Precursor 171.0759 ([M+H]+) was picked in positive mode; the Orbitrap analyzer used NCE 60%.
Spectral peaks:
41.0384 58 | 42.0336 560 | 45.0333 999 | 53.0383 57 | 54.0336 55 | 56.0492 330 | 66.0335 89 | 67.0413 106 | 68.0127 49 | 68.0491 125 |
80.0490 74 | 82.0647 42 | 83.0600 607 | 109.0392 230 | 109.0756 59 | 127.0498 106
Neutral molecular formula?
C7H10N2O3
Molecular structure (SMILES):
Cc1c(C(=O)O)cnn1CCO
